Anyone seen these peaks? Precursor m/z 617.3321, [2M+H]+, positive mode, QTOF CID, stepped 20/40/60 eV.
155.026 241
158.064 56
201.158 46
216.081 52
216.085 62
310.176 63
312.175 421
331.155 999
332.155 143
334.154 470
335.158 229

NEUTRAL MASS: 308.1637
FORMULA: C18H20N4O
SMILES: c1cc2c(C(=O)N3CCCC3c3ccnn3C)cccc2n1C
NAME: 1-methyl-4-[2-(1-methyl-1H-pyrazol-5-yl)pyrrolidine-1-carbonyl]-1H-indole
